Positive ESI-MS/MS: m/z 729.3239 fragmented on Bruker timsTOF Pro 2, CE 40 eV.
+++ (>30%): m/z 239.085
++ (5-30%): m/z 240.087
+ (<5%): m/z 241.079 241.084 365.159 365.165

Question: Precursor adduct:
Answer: [2M+H]+
Question: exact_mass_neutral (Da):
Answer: 364.1569
Question: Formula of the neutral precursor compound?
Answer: C17H24N4O3S
Question: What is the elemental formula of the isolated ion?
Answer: C34H49N8O6S2+
